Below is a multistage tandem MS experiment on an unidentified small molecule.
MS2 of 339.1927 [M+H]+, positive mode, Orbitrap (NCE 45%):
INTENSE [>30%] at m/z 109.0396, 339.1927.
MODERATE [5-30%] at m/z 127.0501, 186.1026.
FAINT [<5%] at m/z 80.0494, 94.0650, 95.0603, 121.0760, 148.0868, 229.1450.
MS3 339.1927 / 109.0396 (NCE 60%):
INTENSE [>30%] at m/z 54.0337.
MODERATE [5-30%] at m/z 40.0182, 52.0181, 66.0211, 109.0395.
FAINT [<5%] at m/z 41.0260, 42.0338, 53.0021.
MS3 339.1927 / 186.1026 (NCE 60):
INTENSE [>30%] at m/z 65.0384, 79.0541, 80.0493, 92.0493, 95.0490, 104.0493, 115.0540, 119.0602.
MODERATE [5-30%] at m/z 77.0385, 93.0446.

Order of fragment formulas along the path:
C18H23N6O+, minus C13H18N4 gives C5H5N2O+
C18H23N6O+, minus C7H11N3O gives C11H12N3+
formula	C18H22N6O
smiles	Cn1ccc(C(=O)N2CC3CN(c4ccc(C5CC5)nn4)CC3C2)n1
